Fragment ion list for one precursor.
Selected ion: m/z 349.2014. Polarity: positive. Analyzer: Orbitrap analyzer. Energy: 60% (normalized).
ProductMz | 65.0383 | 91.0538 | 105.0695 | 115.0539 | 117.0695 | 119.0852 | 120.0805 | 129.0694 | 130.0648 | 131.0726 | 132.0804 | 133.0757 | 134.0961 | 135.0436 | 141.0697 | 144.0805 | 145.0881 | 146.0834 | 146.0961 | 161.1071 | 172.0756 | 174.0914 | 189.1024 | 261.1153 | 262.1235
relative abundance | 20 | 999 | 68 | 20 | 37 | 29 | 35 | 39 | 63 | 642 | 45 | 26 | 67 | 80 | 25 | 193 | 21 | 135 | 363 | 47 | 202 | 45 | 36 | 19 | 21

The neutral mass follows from [M+H]+ as 349.2014 - 1.0073 = 348.1941 Da.
16 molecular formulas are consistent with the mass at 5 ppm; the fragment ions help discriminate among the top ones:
C16H24F4N4 +1.2 ppm, 77%
C11H22F2N10O -1.4 ppm, 77%
C14H21FN10 +1.9 ppm, 88%
C21H24N4O -2.5 ppm, 94%
C13H26ClFN8 -3.4 ppm, 70%
We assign C21H24N4O, which fits the MS/MS peaks best (-2.5 ppm; RDBE = 12).
Going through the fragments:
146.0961 C10H12N+, loss of C11H13N3O
144.0805 C10H10N+, loss of C11H15N3O
134.0961 C9H12N+, loss of C12H13N3O
131.0726 C9H9N+, loss of C12H16N3O
130.0648 C9H8N+, loss of C12H17N3O
105.0695 C8H9+, loss of C13H16N4O
91.0538 C7H7+, loss of C14H18N4O; benzyl/tropylium
Confirmed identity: 1-(3,4-dimethylphenyl)-N-(4-phenylbutan-2-yl)-1H-1,2,3-triazole-4-carboxamide, C21H24N4O, Cc1ccc(-n2cc(C(=O)NC(C)CCc3ccccc3)nn2)cc1C
